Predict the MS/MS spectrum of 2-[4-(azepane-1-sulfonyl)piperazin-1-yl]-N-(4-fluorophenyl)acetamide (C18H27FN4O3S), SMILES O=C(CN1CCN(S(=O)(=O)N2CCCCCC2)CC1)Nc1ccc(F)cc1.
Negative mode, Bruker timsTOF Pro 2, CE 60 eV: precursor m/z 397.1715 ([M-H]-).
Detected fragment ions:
64.9708 110 HO2S-
78.9741 346 HNO2S-
110.0418 999 C6H5FN-
136.0212 112 C7H3FNO-
150.0357 135 C8H5FNO-
167.0619 135
177.0709 295
220.0898 245 C11H11FN3O-
